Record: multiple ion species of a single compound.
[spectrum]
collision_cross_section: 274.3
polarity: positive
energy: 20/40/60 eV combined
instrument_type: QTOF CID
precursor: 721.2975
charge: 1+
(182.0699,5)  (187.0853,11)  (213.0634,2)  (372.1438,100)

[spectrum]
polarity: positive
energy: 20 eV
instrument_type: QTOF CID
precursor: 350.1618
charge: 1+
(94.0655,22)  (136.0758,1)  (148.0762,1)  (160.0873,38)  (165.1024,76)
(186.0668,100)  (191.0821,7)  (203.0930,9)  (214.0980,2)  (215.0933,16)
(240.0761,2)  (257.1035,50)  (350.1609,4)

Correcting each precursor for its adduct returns 349.1541 from 721.2975 as [2M+Na]+; 349.1545 from 350.1618 as [M+H]+.
Based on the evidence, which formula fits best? C19H19N5O2. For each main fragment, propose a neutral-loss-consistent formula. from the [M+H]+ precursor, 257.1035 C13H13N4O2+, 186.0668 C10H8N3O+, 165.1024 C9H13N2O+, 160.0873 C9H10N3+, 94.0655 C6H8N+. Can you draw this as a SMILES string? O=C(CCNC(=O)Nc1ccn(-c2ccccc2)n1)Nc1ccccc1. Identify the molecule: N-phenyl-3-{[(1-phenyl-1H-pyrazol-3-yl)carbamoyl]amino}propanamide.
